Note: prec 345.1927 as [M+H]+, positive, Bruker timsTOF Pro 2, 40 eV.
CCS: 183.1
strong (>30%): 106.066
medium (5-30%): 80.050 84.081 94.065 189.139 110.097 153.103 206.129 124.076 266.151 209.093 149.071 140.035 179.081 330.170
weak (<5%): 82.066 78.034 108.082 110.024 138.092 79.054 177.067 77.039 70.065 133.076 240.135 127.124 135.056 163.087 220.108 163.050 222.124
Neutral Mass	344.1848
Precursor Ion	C18H25N4O3+
Fragments	189.139 C12H17N2+; 106.066 C7H8N+; 94.065 C6H8N+; 84.081 C5H10N+; 80.050 C5H6N+
Diagnostic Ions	84.081 = tetrahydropyridinium (piperidine type)
Formula	C18H24N4O3
Rdbe	9
Groups	amide; methoxy; tertiary amine; pyridine; piperidine
Smiles	C(OC)c1nocc1C(=O)NC1CCN(C(C)c2ccncc2)CC1
